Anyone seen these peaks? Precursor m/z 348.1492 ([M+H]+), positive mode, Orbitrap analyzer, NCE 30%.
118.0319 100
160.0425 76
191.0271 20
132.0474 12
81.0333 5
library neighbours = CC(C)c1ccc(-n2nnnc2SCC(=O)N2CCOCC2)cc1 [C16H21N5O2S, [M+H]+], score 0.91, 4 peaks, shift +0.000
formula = C16H21N5O2S
smiles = Cc1cc(CNC(=O)c2sc(C)nc2C)nc(N2CCOCC2)n1
